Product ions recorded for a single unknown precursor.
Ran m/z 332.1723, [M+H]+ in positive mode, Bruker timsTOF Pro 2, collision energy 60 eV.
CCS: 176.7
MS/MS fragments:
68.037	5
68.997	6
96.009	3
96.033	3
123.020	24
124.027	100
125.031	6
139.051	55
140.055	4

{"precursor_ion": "C16H22N5O3+", "formula": "C16H21N5O3", "smiles": "COc1c(C(=O)N2CC3CCCC3(c3nc(C)no3)C2)cnn1C"}
